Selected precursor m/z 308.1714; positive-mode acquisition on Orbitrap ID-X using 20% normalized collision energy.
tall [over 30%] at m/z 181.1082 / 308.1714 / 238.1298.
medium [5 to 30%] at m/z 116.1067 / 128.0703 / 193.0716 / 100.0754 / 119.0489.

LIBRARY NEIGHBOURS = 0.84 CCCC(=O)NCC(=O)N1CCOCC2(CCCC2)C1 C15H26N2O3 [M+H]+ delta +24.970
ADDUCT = [M+H]+
CANDIDATE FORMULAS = C12H23F2N5S (-0.3 ppm), C14H29NO2S2 (+0.5 ppm), C14H21N5O3 (-1.0 ppm), C11H22FN5O4 (-4.7 ppm); 8 CHNOPSFCl formulas within 5 ppm
FORMULA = C14H21N5O3
FRAGMENTS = 238.1298 C10H16N5O2+, 193.0716 C8H9N4O2+, 181.1082 C8H13N4O+, 128.0703 C6H10NO2+, 100.0754 C5H10NO+
GROUPS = amide; morpholine; pyrimidine
SMILES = CCCC(=O)NCC(=O)Nc1cnc(N2CCOCC2)nc1
